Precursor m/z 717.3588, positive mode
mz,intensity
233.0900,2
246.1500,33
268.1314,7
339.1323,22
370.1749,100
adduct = [2M+Na]+
formula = C18H25N3O4
precursor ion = C36H50N6NaO8+
fragments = 370.1749 C18H25N3NaO4+, 268.1314 C15H19NNaO2+, 246.1500 C15H20NO2+
rdbe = 8
smiles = C1COCCC12CN(C(C)C(=O)NC(=O)NC)Cc1ccccc1O2
instrument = Bruker timsTOF Pro 2
collision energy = 20/40/60 eV combined
ccs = 270.7
